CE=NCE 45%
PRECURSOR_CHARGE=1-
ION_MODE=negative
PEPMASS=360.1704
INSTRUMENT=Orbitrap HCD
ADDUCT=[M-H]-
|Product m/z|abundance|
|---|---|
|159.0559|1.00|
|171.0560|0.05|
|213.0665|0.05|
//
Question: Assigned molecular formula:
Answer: C22H23N3O2
Question: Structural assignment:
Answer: CC1CN(C(=O)CCCc2nc3ccccc3c(=O)[nH]2)Cc2ccccc21
